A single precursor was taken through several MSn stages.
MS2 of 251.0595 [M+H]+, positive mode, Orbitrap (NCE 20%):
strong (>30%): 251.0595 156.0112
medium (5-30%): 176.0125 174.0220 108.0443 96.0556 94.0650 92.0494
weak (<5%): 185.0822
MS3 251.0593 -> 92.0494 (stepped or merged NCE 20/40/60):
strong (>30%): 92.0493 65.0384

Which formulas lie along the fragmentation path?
C10H11N4O2S+ -(C4H5N3O2S)-> C6H6N+
Formula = C10H10N4O2S
Class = Benzenesulfonamides
Name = sulfadiazine
Smiles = Nc1ccc(S(=O)(=O)Nc2ncccn2)cc1
